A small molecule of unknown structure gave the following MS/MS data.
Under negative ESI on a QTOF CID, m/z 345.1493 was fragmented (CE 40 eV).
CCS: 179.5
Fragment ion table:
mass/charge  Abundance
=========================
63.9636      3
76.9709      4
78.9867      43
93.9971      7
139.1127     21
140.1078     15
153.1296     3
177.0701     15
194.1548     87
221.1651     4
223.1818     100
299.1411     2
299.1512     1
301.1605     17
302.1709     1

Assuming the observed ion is [M-H]-, M is 345.1493 + 1.0073 = 346.1566 Da.
Formula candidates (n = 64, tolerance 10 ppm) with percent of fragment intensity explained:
C15H26N2O5S +1.0 ppm, 99%
C9H27N6O4PS +3.9 ppm, 99%
C11H25F2N4O4P -4.5 ppm, 98%
C13H23FN6O2S -6.2 ppm, 99%
Tied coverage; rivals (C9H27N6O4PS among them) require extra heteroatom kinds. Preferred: C15H26N2O5S, +1.0 ppm, RDBE 4.
Formulas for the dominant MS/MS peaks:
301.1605 C14H25N2O3S-, loss of carbon dioxide (CO2)
223.1818 C13H23N2O-, loss of C2H2O4S
221.1651 C13H21N2O-, loss of C2H4O4S
194.1548 C12H20NO-, loss of C3H5NO4S
177.0701 C6H13N2O2S-, loss of C9H12O3
140.1078 C8H14NO-, loss of C7H11NO4S
93.9971 CH4NO2S-, loss of C14H21NO3
78.9867 CH3O2S-, loss of C14H22N2O3
76.9709 CHO2S-, loss of C14H24N2O3
The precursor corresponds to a C15H26N2O5S species with structure C1CCCC(C(=O)O)(C(=O)NC2CCN(S(C)(=O)=O)CC2)CC1.
